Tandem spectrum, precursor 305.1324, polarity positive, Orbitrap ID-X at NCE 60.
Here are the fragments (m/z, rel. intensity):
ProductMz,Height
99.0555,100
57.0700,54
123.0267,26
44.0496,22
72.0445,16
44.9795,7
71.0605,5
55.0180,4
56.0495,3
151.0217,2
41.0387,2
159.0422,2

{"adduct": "[M+H]+", "neutral_mass": "304.1245", "precursor_ion": "C16H21N2O2S+", "fragments": "123.0267 C7H7S+; 99.0555 C4H7N2O+; 57.0700 C4H9+", "diagnostic_ions": "57.0700 = butyl cation", "formula": "C16H20N2O2S", "rdbe": "8", "groups": "amide; thioether; benzene ring", "smiles": "Cc1cc(NC(=O)CSc2ccc(C(C)(C)C)cc2)no1"}
